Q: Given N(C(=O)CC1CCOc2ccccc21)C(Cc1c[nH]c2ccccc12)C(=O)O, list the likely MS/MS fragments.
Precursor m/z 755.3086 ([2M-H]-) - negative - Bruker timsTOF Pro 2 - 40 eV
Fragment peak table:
203.0814 0.08; 248.0926 0.03; 377.1507 1.00
